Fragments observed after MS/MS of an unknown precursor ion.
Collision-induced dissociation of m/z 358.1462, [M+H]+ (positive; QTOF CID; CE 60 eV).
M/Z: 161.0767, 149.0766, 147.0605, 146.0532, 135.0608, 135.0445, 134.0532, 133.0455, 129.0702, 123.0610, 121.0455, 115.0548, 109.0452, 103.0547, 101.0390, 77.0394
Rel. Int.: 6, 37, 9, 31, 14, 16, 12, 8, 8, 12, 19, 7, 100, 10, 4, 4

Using [M+H]+, the arithmetic 358.1462 - 1.0073 gives 357.1389 Da for M.
formula_candidates=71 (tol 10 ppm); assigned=C20H20FNO4; error=+3.6 ppm; rdbe=11
Reading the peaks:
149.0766 C10H10F+, loss of C10H11NO4
146.0532 C10H7F+, loss of C10H14NO4
135.0608 C9H8F+, loss of C11H13NO4
135.0445 C8H7O2+, loss of C12H14FNO2
134.0532 C9H7F+, loss of C11H14NO4
123.0610 C8H8F+, loss of C12H13NO4
121.0455 C8H6F+, loss of C12H15NO4
109.0452 C7H6F+, loss of C13H15NO4; fluorobenzyl
103.0547 C8H7+, loss of C12H14FNO4
Spectrum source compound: O=C(O)c1cccc(CNC(=O)C2(c3cccc(F)c3)CCOCC2)c1, C20H20FNO4.
Some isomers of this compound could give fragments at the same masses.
